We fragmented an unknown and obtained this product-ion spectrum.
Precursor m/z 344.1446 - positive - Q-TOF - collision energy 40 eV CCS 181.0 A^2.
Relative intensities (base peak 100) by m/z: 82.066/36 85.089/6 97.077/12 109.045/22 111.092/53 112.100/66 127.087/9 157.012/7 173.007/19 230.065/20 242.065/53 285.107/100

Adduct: [M+H]+
Diagnostic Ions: 109.045 = fluorobenzyl
Formula: C15H22FN3O3S
Name: 2-[4-(3-fluoro-5-methylbenzenesulfonyl)-1,4-diazepan-1-yl]-N-methylacetamide
Smiles: CNC(=O)CN1CCCN(S(=O)(=O)c2cc(C)cc(F)c2)CC1
